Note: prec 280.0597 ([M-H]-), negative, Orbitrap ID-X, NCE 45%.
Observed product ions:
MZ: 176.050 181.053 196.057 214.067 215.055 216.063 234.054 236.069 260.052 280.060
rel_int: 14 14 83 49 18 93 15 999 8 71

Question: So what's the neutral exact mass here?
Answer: 281.0664
Question: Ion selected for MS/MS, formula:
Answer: C14H9F3NO2-
Question: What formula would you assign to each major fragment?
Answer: 236.069 C13H9F3N-, 216.063 C13H8F2N-, 214.067 C13H9FNO-, 196.057 C13H7FN-
Question: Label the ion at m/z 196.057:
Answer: C13H7FN-
Question: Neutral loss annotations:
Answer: CO2 (carbon dioxide) to 236.069
Question: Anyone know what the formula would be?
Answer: C14H10F3NO2
Question: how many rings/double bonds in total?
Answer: 9
Question: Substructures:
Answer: carboxylic acid, aniline nitrogen, benzene ring, trifluoromethyl
Question: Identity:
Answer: 4-((4-(Trifluoromethyl)phenyl)amino)benzoic acid
Question: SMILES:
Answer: O=C(O)c1ccc(Nc2ccc(C(F)(F)F)cc2)cc1
